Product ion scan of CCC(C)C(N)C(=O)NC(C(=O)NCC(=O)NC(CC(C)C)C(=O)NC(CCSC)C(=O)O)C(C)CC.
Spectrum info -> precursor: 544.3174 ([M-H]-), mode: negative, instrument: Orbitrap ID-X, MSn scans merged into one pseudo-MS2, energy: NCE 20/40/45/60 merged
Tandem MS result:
large (over 30%): 242.1865 [C12H24N3O2-], 273.0910 [C11H17N2O4S-], 416.2081, 299.0697, 46.9958 [CH3S-]
medium (5 to 30%): 274.1584 [C12H24N3O2S-], 148.0431 [C5H10NO2S-], 41.9983 [CNO-], 544.3149 [C25H46N5O6S-], 442.1879, 129.1031 [C6H13N2O-], 217.1377 [C10H21N2OS-]
